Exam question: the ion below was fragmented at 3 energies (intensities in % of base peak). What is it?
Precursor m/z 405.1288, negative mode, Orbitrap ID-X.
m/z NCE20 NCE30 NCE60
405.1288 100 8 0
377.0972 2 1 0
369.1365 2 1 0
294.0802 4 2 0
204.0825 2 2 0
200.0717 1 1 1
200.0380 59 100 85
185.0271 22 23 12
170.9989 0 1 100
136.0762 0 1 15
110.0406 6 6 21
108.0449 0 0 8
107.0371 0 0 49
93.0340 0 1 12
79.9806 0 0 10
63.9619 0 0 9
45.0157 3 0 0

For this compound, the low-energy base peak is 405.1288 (C20H22FN2O4S-) and the high-energy base peak is 170.9989 (C6H5NO3S-).
1. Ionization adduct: [M-H]-
2. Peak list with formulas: 200.0380 C8H10NO3S-; 185.0271 C8H9O3S-; 170.9989 C6H5NO3S-; 110.0406 C6H5FN-; 107.0371 C6H5NO-; 93.0340 C6H5O-
3. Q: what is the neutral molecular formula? C20H23FN2O4S
4. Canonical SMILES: CCOc1cccc(S(=O)(=O)N2CCC(C(=O)Nc3ccc(F)cc3)CC2)c1
